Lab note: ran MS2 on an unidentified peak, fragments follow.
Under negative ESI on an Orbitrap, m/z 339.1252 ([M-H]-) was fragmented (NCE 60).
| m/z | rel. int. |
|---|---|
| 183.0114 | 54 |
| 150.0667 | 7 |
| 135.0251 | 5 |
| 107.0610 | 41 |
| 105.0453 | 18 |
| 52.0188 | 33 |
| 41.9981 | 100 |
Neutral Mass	340.1336
Precursor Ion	C18H16FN4O2-
Fragments	107.0610 C6H7N2-; 52.0188 C3H2N-; 41.9981 CNO-
Diagnostic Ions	41.9981 = cyanate
Formula	C18H17FN4O2
Rdbe	12
Groups	amide, benzene ring, pyrazole, aryl fluoride
Smiles	O=C(NCCc1coc(-c2ccc(F)cc2)n1)c1n[nH]c2c1CCC2
